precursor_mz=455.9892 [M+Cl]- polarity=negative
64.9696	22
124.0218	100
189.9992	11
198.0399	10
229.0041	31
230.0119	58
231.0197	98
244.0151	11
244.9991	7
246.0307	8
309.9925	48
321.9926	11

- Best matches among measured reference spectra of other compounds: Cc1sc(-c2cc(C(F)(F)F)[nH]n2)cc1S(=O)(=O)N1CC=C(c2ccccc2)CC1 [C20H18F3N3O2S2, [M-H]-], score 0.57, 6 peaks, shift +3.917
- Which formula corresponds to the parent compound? C15H14F3N3O2S3
- RDBE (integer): 9
- Structure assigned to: 2-METHYL-N-[2-(THIOPHEN-2-YL)ETHYL]-5-[5-(TRIFLUOROMETHYL)-1H-PYRAZOL-3-YL]THIOPHENE-3-SULFONAMIDE
- Write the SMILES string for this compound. Cc1sc(-c2cc(C(F)(F)F)[nH]n2)cc1S(=O)(=O)NCCc1cccs1
- Instrument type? Orbitrap ID-X
- Which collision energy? 60% (normalized)
